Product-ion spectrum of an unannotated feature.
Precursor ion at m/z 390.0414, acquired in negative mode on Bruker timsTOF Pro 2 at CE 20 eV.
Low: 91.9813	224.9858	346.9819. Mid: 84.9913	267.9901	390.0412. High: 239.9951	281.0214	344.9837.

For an [M-H]- ion, the uncharged species has mass 390.0414 + 1.0073 = 391.0487 Da.
Accurate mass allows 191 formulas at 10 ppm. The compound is C11H16F3N3O5S2 (+0.8 ppm, 4 rings plus double bonds).
Fragment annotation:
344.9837 C9H8F3N2O5S2-, loss of dimethylamine or ethylamine (C2H7N)
281.0214 C9H8F3N2O3S-, loss of C2H7NO2S
239.9951 C7H5F3NO3S-, loss of C4H10N2O2S
91.9813 CH2NO2S-, loss of C10H13F3N2O3S
84.9913 CF3O-, loss of C10H15N3O4S2
Confirmed: CN(C)S(=O)(=O)NCCNS(=O)(=O)c1ccccc1OC(F)(F)F (C11H16F3N3O5S2).
